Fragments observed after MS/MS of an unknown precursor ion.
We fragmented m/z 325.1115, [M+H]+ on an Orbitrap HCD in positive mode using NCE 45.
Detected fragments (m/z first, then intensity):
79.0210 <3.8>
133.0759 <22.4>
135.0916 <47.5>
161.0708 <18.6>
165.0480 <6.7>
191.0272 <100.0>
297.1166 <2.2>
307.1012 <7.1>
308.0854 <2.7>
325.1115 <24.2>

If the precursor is [M+H]+, then M = 325.1115 - 1.0073 = 324.1042 Da.
Mass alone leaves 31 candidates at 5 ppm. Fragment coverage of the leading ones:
C7H20ClF2N6O2P +0.1 ppm, 98%
C16H18ClFN2O2 +0.4 ppm, 97%
C17H16N4OS -0.8 ppm, 100%
C14H17FN4O2S -4.3 ppm, 96%
Tied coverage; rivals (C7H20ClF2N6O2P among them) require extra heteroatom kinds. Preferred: C17H16N4OS, -0.8 ppm, RDBE 12.
What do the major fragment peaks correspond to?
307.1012 C17H15N4S+, loss of water (H2O)
191.0272 C9H7N2OS+, loss of C8H10N2
165.0480 C8H9N2S+, loss of C9H8N2O
161.0708 C9H9N2O+, loss of C8H8N2S
135.0916 C8H11N2+, loss of C9H6N2OS
133.0759 C8H9N2+, loss of C9H8N2OS
These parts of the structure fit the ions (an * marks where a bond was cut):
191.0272 *C(=O)Nc1ccc2sc(C)nc2c1
165.0480 *Nc1ccc2sc(C)nc2c1
161.0708 *C(=O)c1ncnc2c1CCCC2
135.0916 *c1ncnc2c1CCCC2
Solution: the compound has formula C17H16N4OS and SMILES Cc1nc2cc(NC(=O)c3ncnc4c3CCCC4)ccc2s1.
